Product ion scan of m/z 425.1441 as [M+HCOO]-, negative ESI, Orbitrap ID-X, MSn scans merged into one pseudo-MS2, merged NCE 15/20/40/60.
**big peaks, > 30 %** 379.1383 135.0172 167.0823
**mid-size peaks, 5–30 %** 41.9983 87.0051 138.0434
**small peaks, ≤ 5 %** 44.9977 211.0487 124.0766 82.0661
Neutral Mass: 380.1460
Formula: C18H19F3N4O2
Diagnostic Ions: 41.9983 = cyanate
Smiles: CNC(=O)C1(NC(=O)c2cccc(-n3nccc3C(F)(F)F)c2)CCCC1
